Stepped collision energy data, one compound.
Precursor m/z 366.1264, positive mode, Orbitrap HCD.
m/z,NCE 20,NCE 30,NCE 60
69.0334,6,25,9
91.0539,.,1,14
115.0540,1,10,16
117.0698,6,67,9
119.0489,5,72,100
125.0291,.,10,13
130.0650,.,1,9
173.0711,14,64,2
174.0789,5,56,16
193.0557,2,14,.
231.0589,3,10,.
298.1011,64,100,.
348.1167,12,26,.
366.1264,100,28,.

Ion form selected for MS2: [M+H]+
Anyone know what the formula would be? C20H19N3O2S
Compound: N-[4-({[5-(2-METHYLPHENYL)-1,3,4-OXADIAZOL-2-YL]METHYL}SULFANYL)PHENYL]CYCLOPROPANECARBOXAMIDE
Predicted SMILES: Cc1ccccc1-c1nnc(CSc2ccc(NC(=O)C3CC3)cc2)o1
